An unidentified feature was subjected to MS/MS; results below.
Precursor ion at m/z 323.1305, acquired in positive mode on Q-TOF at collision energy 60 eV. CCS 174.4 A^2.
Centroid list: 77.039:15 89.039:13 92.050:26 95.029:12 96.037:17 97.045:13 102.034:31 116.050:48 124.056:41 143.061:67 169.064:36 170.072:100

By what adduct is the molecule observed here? [M+H]+
Molecular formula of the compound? C18H15FN4O
Which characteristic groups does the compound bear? amide; aniline nitrogen; benzene ring; aryl fluoride
Compound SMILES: n1ccncc1Nc1cccc(C(=O)N(C)c2ccc(F)cc2)c1
